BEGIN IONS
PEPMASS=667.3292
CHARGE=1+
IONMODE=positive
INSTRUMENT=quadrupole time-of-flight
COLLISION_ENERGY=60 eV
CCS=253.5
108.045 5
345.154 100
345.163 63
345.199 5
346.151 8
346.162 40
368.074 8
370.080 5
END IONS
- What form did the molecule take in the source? [2M+Na]+
- Give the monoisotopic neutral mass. 322.1693
- Best-fit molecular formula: C17H23FN2O3
- how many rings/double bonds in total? 7
- What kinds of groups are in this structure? amide; methoxy; benzene ring; aryl fluoride
- Structure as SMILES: COC1(C)CC(NC(=O)c2cc(NC(C)=O)ccc2F)C1(C)C
